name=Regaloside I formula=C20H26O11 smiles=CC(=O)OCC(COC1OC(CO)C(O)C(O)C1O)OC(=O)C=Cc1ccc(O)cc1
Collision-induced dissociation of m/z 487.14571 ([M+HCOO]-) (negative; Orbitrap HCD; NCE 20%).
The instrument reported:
Peak|m/z|rel. int.
1|145.02864|84
2|163.03920|98
3|381.11868|125
4|399.12866|26
5|441.14023|1000
